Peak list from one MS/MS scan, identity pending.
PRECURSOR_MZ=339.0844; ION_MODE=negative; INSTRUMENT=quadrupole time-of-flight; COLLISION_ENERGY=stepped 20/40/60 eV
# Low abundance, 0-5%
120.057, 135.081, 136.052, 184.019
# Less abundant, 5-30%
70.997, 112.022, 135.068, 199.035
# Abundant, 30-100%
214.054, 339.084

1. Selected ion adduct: [M-H]-
2. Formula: C15H20N2O3S2
3. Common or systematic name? N-[(2,4-dimethyl-1,3-thiazol-5-yl)methyl]-4-methoxy-2,5-dimethylbenzene-1-sulfonamide
4. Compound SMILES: COc1cc(C)c(S(=O)(=O)NCc2sc(C)nc2C)cc1C
